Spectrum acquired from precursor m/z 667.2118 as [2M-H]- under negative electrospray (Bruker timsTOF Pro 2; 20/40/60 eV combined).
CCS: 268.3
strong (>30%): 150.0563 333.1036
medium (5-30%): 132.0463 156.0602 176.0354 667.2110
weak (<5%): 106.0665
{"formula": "C15H18N4O3S", "fragments": "176.0354 C9H6NO3-; 156.0602 C6H10N3S-; 150.0563 C8H8NO2-; 132.0463 C8H6NO-; 106.0665 C7H8N-", "smiles": "CC(C)(C)c1nnc(NC(=O)NCc2cccc(C(=O)O)c2)s1"}
